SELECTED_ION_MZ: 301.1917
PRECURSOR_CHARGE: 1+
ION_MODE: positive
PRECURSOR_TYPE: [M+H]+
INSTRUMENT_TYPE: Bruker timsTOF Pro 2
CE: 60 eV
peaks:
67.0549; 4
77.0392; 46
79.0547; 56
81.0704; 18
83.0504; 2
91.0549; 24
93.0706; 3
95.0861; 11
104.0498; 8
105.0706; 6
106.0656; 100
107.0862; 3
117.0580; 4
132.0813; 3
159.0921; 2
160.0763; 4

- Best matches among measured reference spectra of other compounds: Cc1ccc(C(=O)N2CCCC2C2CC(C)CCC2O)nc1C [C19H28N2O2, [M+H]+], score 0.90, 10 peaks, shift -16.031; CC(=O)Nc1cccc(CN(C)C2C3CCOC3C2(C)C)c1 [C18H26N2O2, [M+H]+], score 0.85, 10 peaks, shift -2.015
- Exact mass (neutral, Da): 300.1838
- Proposed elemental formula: C18H24N2O2
- Precursor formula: C18H25N2O2+
- Which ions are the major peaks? 106.0656 C7H8N+, 91.0549 C7H7+, 81.0704 C6H9+, 79.0547 C6H7+, 77.0392 C6H5+
- Any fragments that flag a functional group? 77.0392 = phenyl
- Predicted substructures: lactam; secondary amine; benzene ring
- Predicted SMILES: c1ccc(N2CCC(NC3CCCC4OCCC34)C2=O)cc1
